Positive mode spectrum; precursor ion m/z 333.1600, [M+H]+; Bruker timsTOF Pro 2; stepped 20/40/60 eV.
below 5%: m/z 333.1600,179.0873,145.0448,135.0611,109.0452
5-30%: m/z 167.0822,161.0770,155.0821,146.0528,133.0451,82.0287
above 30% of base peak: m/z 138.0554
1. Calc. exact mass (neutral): 332.1536
2. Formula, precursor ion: C18H22FN2O3+
3. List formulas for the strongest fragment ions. 161.0770 C11H10F+; 146.0528 C10H7F+; 138.0554 C7H8NO2+; 133.0451 C9H6F+; 82.0287 C4H4NO+
4. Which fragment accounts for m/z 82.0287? C4H4NO+
5. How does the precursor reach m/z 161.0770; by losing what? C7H12N2O3
6. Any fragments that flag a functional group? 109.0452 = fluorobenzyl
7. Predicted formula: C18H21FN2O3
8. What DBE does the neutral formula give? 9
9. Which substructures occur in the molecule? amide, benzene ring, aryl fluoride
10. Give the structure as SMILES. CCc1onc(C)c1C(=O)NCC1CCOC1c1ccc(F)cc1
11. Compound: 5-ethyl-N-{[(2R,3S)-2-(4-fluorophenyl)oxolan-3-yl]methyl}-3-methyl-1,2-oxazole-4-carboxamide
